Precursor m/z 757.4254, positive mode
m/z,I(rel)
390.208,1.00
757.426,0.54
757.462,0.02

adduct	[2M+Na]+
formula	C18H27F2N5O
instrument	Bruker timsTOF Pro 2
collision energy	20 eV
ccs	271.6
